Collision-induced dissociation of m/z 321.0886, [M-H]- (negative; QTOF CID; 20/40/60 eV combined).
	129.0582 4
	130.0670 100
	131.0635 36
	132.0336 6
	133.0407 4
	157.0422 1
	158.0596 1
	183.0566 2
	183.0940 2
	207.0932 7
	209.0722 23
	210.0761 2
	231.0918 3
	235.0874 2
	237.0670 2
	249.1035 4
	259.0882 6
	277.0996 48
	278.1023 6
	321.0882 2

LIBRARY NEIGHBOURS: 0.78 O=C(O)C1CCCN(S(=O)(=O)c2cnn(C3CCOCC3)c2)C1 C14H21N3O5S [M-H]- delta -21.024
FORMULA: C18H14N2O4
NEUTRAL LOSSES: CO2 (carbon dioxide) to 277.0996
NAME: 5-{[2-(phenylamino)phenyl]carbamoyl}furan-3-carboxylic acid
SMILES: O=C(O)c1coc(C(=O)Nc2ccccc2Nc2ccccc2)c1
